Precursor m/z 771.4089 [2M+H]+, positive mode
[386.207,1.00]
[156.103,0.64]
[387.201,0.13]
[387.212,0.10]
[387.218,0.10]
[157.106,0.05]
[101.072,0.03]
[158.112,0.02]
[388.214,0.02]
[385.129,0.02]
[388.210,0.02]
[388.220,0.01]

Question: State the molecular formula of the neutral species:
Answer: C21H27N3O4
Question: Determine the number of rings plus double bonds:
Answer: 10
Question: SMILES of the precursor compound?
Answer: O=C(CN1CCOC2(CCOC2)C1)N1c2ccccc2NC(=O)C12CCCC2
Question: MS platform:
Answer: Bruker timsTOF Pro 2
Question: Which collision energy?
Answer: stepped 20/40/60 eV
Question: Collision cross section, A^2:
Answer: 265.0
